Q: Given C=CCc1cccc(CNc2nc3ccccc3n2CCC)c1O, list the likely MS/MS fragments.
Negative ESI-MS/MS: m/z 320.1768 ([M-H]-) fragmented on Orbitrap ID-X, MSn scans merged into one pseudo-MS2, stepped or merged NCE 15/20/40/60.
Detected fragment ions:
mass/charge = 320.1754, 174.1034, 132.0563, 131.0487
Rel. Int. = 116, 596, 999, 244
